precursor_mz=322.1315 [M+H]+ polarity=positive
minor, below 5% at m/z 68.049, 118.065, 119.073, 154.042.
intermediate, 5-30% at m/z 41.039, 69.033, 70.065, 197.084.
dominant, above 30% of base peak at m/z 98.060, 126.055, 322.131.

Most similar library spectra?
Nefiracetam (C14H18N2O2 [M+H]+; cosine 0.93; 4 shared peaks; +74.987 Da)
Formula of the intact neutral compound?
C16H20ClN3O2
Which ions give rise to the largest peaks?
126.055 C6H8NO2+, 98.060 C5H8NO+, 70.065 C4H8N+
Motif-indicating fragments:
70.065 = pyrrolinium (proline/pyrrolidine immonium)
SMILES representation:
O=C(CN1CCCC1=O)N1CCN(c2cccc(Cl)c2)CC1
Which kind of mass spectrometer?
Orbitrap ID-X, MSn scans merged into one pseudo-MS2
Collision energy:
stepped or merged NCE 15/20/40/60
